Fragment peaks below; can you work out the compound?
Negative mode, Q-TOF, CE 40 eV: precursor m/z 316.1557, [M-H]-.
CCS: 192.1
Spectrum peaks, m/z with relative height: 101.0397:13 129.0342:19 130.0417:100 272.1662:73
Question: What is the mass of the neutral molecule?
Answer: 317.1627
Question: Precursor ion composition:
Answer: C18H22NO4-
Question: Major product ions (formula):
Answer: 272.1662 C17H22NO2-; 130.0417 C9H6O-; 129.0342 C9H5O-; 101.0397 C8H5-
Question: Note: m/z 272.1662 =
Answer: C17H22NO2-
Question: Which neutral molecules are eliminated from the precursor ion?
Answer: CO2 (carbon dioxide) to 272.1662
Question: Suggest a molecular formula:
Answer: C18H23NO4
Question: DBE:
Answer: 8
Question: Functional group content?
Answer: carboxylic acid; tertiary amine; benzene ring; furan
Question: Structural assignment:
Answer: CC(C)C1CN(Cc2ccc3oc(C(=O)O)cc3c2)CCCO1
